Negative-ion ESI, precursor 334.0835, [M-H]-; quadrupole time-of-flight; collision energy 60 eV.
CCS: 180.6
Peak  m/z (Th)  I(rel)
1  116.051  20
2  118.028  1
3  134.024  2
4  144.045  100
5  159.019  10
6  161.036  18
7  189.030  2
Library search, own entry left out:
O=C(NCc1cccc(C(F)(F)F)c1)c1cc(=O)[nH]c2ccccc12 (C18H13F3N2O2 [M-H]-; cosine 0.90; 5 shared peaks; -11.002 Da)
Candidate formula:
C18H13N3O4
What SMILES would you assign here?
O=C1COc2ccc(NC(=O)c3cc4ccccc4c(=O)[nH]3)cc2N1
